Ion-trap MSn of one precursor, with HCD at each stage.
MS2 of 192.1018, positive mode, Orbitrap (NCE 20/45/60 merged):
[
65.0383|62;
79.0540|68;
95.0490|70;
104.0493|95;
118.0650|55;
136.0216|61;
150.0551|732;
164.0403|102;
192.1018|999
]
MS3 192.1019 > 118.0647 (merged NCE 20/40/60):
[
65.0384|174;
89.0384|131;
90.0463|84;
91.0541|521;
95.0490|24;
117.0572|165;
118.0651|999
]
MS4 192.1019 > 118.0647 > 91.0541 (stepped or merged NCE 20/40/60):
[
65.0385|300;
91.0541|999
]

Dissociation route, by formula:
C11H14NO2+ -(C3H6O2)-> C8H8N+ -(CHN)-> C7H7+
{"adduct": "[M+H]+", "formula": "C11H13NO2", "smiles": "O=C(O)c1cccc(N2CCCC2)c1"}
